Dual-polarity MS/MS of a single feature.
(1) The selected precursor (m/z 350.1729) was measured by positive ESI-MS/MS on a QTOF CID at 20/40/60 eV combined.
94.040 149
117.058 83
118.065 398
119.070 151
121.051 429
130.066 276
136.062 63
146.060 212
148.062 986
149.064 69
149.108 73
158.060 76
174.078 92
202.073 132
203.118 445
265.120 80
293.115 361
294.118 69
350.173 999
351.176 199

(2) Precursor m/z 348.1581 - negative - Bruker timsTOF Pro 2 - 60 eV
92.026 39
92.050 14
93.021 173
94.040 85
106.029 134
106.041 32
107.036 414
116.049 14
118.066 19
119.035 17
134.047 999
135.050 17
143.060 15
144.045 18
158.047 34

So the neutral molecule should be 349.1656 from 350.1729 as [M+H]+, 349.1654 from 348.1581 as [M-H]-.
Q: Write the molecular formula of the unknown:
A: C18H19N7O
Q: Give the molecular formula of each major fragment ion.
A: from the [M+H]+ precursor, 293.115 C15H13N6O+; 203.118 C12H15N2O+; 148.062 C6H6N5+; 121.051 C5H5N4+; 118.065 C8H8N+
Q: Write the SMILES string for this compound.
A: O=C1CC(CNc2nccn3cnnc23)C(c2cccnc2)N1C1CC1
